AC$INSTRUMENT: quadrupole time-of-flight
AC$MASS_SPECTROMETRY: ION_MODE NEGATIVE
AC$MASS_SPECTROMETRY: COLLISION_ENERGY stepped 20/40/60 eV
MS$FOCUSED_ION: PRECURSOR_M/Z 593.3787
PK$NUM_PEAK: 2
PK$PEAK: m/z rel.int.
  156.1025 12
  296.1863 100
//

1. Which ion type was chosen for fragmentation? [2M-H]-
2. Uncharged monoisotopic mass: 297.1940
3. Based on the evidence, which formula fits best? C16H27NO4
4. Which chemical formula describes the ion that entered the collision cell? C32H53N2O8-
5. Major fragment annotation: 296.1863 C16H26NO4-; 156.1025 C8H14NO2-
6. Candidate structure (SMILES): N1(C(=O)CCC2CCCCO2)CCCC(CCC(=O)O)C1
